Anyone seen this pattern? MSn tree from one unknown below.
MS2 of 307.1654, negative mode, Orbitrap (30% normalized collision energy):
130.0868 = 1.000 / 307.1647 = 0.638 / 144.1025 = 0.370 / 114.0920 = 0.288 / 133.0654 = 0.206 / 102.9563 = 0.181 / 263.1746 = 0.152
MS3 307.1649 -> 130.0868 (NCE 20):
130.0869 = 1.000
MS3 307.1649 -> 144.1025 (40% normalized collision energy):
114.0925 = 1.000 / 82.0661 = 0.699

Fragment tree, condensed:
C16H23N2O4- -(C10H11NO2)-> C6H12NO2-
C16H23N2O4- -(C9H9NO2)-> C7H14NO2-
adduct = [M-H]-
formula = C16H24N2O4
class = Hybrid peptides
np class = Amino acids and Peptides > Small peptides > Dipeptides
name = Bestatin
smiles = CC(C)CC(NC(=O)C(O)C(N)Cc1ccccc1)C(=O)O
